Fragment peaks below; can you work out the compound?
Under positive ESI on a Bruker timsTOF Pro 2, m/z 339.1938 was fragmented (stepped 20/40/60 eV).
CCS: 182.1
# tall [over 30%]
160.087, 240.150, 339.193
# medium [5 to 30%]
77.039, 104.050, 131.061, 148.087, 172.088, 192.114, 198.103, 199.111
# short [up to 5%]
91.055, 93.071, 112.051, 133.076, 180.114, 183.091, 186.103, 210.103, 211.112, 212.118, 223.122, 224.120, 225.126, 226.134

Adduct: [M+H]+. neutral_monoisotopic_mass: 338.1855. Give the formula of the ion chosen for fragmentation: C18H23N6O+. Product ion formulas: 240.150 C15H18N3+; 198.103 C12H12N3+; 192.114 C10H14N3O+; 172.088 C10H10N3+; 160.087 C9H10N3+; 148.087 C8H10N3+; 131.061 C8H7N2+; 77.039 C6H5+. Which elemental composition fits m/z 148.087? C8H10N3+. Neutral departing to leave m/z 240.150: C3H5N3O. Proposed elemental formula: C18H22N6O. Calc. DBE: 11. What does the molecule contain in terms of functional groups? aniline nitrogen, nitrile, pyridine, pyrrolidine. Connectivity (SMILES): Cc1cc(C)c(C#N)c(N2CCC(C3CC3)C2c2n[nH]c(=O)n2C)n1.
